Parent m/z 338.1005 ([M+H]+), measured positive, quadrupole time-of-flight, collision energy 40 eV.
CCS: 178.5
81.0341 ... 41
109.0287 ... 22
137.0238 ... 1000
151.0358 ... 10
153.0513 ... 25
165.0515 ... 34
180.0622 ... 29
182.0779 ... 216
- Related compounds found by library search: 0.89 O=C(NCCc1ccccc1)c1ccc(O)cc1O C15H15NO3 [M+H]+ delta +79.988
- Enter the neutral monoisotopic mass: 337.0926
- Composition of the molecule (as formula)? C17H14F3NO3
- Assign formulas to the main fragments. 182.0779 C10H10F2N+, 165.0515 C10H7F2+, 137.0238 C7H5O3+
- Connectivity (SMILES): C1CN(C(=O)c2ccc(O)cc2O)CC1(F)c1cc(F)cc(F)c1
